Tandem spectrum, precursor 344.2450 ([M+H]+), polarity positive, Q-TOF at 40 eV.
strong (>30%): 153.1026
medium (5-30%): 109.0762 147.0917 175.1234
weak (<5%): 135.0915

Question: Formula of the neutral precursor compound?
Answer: C19H29N5O
Question: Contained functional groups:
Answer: alcohol, secondary amine, aniline nitrogen, pyridine, piperidine, pyrazole
Question: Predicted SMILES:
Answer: Cc1nn(CCO)c(C)c1CNCc1cccnc1N1CCCCC1
Question: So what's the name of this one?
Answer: 2-{3,5-dimethyl-4-[({[2-(piperidin-1-yl)pyridin-3-yl]methyl}amino)methyl]-1H-pyrazol-1-yl}ethan-1-ol
